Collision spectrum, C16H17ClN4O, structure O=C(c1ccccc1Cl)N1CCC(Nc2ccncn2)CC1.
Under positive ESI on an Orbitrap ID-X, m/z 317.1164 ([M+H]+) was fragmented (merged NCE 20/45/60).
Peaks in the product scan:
STRONG | 317.1165 [C16H18ClN4O+]	138.9942 [C7H4ClO+]
MEDIUM | 222.0681 [C12H13ClNO+]	96.0553 [C4H6N3+]
WEAK | 108.0554 [C5H6N3+]	69.0444
